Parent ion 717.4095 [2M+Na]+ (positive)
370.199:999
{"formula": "C20H29NO4", "instrument": "Bruker timsTOF Pro 2", "collision_energy": "40 eV", "ccs": "265.7"}
